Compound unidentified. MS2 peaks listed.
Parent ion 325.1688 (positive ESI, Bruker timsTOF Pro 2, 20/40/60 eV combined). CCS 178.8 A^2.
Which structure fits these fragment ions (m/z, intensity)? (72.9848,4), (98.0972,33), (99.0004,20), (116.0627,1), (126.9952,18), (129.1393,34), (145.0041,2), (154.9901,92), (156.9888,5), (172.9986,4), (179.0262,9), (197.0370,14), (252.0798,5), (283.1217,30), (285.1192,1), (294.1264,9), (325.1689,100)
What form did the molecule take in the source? [M+H]+
Candidate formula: C17H25ClN2O2
Annotation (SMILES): CNCC1CCCN(C(=O)c2cc(Cl)ccc2OC(C)C)C1
Name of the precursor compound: ({1-[5-chloro-2-(propan-2-yloxy)benzoyl]piperidin-3-yl}methyl)(methyl)amine
